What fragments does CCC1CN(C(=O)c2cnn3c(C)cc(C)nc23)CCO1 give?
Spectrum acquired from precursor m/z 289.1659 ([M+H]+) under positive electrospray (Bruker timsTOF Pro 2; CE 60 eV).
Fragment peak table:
Major [> 30 %]: 146.0716 / 174.0667
Moderate [5–30 %]: 78.0342 / 92.0498 / 105.0447 / 107.0607 / 119.0607 / 130.0404 / 131.0488
Minor [≤ 5 %]: 80.0503 / 106.0403
Ion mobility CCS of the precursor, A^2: 164.8
